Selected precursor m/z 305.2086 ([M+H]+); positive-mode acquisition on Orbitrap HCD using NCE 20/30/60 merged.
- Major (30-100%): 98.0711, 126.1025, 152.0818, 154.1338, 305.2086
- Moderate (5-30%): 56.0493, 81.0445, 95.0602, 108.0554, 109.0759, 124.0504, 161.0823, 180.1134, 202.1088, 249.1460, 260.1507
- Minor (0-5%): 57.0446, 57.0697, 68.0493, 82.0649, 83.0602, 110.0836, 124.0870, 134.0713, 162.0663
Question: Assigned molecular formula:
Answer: C15H24N6O
Question: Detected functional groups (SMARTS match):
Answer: urea, pyrazole
Question: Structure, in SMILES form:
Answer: c1c(NC(=O)Nc2c(C)nn(C)c2C)nn(C(C)CC)c1C
